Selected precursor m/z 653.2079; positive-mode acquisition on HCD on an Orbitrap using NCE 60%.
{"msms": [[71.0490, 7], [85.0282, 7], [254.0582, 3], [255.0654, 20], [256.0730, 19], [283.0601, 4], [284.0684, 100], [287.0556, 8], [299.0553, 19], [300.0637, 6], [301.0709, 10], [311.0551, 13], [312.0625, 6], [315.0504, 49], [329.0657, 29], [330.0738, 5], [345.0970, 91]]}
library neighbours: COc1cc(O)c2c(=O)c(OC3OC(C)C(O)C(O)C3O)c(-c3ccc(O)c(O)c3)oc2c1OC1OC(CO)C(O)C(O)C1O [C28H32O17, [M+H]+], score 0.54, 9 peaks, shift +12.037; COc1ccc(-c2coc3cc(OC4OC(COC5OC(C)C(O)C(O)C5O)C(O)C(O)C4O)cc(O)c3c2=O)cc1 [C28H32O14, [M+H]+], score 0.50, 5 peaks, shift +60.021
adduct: [M+H]+
formula: C30H36O16
fragments: 345.0970 C18H17O7+; 315.0504 C16H11O7+; 284.0684 C16H12O5+
class: Flavonoid glycosides
smiles: COc1cc(-c2cc(=O)c3c(O)cc(OC4OC(COC5OC(C)C(O)C(O)C5O)C(O)C(O)C4O)cc3o2)cc(OC)c1OC
